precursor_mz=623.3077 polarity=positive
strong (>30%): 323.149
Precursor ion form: [2M+Na]+. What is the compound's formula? C16H20N4O2. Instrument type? Bruker timsTOF Pro 2. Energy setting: 20 eV. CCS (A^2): 242.2.
